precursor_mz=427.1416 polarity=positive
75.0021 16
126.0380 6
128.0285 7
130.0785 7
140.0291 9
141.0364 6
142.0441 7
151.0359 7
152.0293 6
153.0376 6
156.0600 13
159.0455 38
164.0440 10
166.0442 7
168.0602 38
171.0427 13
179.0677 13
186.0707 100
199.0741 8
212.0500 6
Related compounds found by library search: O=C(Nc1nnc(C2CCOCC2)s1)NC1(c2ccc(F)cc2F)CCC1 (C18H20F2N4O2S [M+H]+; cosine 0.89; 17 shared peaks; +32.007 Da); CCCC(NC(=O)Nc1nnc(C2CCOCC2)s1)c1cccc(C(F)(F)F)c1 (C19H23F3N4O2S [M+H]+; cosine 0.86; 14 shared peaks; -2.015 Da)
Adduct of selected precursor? [M+H]+
Possible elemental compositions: C14H24F5N2O5P (+0.1 ppm), C19H21F3N4O2S (+1.4 ppm), C20H22F3N2O3P (+5.4 ppm), C25H19FN4S (+6.8 ppm); 231 CHNOPSFCl formulas within 10 ppm
Provide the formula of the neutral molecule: C19H21F3N4O2S
Report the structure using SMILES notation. O=C(Nc1nnc(C2CCOCC2)s1)NC1(c2cccc(C(F)(F)F)c2)CCC1
MS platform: Bruker timsTOF Pro 2
Energy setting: 60 eV
CCS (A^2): 199.8
